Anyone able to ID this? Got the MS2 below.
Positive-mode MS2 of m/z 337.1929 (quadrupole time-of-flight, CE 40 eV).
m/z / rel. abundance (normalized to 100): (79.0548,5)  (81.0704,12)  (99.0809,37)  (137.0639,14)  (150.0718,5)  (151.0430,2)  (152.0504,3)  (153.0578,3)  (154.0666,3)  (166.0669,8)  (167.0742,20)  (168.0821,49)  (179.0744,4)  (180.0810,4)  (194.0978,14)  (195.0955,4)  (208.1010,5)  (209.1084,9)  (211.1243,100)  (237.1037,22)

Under [M+H]+, neutral M equals 337.1929 - 1.0073 = 336.1856 Da.
Formula: C18H25FN2O3, +2.1 ppm, RDBE 7 (one of 33 candidates at 10 ppm).
Fragment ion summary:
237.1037 C12H14FN2O2+, loss of C6H12O
211.1243 C11H16FN2O+, loss of C7H10O2
168.0821 C9H11FNO+, loss of C9H15NO2
167.0742 C9H10FNO+, loss of C9H16NO2
99.0809 C6H11O+, loss of C12H15FN2O2
The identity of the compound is COc1cc(N2CCN(C(=O)C3CCCOC3C)CC2)ccc1F, formula C18H25FN2O3.
